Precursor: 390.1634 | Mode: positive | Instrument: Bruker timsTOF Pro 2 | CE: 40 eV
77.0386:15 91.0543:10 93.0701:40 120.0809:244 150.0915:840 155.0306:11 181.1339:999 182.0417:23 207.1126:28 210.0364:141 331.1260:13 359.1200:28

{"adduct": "[M+H]+", "formula": "C20H21F2N3O3", "fragments": "210.0364 C10H6F2NO2+, 181.1339 C10H17N2O+, 150.0915 C9H12NO+, 120.0809 C8H10N+", "smiles": "COc1c(C)cnc(CN(C)C(=O)c2cc3c(OC(F)F)cccc3[nH]2)c1C"}
